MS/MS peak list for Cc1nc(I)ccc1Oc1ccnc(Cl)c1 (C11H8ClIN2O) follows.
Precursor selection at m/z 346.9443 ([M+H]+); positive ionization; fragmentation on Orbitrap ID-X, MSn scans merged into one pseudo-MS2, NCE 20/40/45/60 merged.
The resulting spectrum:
43.0179 (4)
66.0337 (5) C4H4N+
73.9917 (6)
91.0414 (11) C6H5N+
101.0026 (75)
128.0494 (16)
128.9974 (35) C5H4ClNO+
129.0447 (5)
130.0053 (25) C5H5ClNO+
155.0603 (10) C10H7N2+
156.0443 (5)
183.0553 (23) C11H7N2O+
184.0631 (6) C11H8N2O+
185.0708 (6) C11H9N2O+
205.0162 (4) C10H6ClN2O+
219.0319 (100) C11H8ClN2O+
220.0398 (8) C11H9ClN2O+
346.9439 (62) C11H9ClIN2O+
